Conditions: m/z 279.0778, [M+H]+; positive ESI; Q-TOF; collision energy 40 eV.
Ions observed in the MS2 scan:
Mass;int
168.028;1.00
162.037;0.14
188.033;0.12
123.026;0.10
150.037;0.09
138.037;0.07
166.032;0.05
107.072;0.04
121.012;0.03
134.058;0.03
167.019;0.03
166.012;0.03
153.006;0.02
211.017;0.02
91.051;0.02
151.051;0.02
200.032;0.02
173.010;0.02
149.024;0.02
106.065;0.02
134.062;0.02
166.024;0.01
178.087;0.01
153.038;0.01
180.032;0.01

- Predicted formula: C11H13F3N2OS
- SMILES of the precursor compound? CNCC(=O)Nc1ccc(C)cc1SC(F)(F)F
